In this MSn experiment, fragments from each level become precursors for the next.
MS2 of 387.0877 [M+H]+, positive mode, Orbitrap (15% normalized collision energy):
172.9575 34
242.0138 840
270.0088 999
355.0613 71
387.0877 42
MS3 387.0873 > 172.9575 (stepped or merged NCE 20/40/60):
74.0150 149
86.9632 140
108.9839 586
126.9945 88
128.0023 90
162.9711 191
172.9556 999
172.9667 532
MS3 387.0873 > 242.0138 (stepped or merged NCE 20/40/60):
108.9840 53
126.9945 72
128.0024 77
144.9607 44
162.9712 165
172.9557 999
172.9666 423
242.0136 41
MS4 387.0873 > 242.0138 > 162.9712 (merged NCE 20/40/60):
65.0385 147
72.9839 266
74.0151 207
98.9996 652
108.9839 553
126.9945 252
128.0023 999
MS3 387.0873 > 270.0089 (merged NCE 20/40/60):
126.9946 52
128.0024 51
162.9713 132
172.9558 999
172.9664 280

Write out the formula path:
C17H21Cl2N2O4+ -(C6H11NO3)-> C11H10Cl2NO+
C17H21Cl2N2O4+ -(C5H11NO2)-> C12H10Cl2NO2+
Q: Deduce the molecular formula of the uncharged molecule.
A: C17H20Cl2N2O4
Q: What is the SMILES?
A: COC(=O)C(C)CNC(=O)C1CCCN1C(=O)c1cc(Cl)cc(Cl)c1
